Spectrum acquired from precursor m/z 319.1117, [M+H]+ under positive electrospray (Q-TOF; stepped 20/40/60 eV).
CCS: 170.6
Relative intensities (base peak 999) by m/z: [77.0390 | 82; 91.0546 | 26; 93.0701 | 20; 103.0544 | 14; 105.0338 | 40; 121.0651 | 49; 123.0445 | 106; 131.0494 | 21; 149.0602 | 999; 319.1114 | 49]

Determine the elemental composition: C16H18N2O3S. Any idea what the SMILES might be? c1csc(C2CN(Cc3ccc4c(c3)OCCO4)CCO2)n1.
